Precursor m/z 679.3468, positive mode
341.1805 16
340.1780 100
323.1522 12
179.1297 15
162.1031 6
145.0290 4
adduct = [2M+H]+
formula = C18H21N5O2
fragments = 340.1780 C18H22N5O2+; 323.1522 C18H19N4O2+; 179.1297 C9H15N4+
name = 4-({[(4,5-dicyclopropyl-4H-1,2,4-triazol-3-yl)methyl]carbamoyl}methyl)benzamide
smiles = C(N)(=O)c1ccc(CC(=O)NCc2nnc(C3CC3)n2C2CC2)cc1
instrument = Bruker timsTOF Pro 2
collision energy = stepped 20/40/60 eV
ccs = 243.5
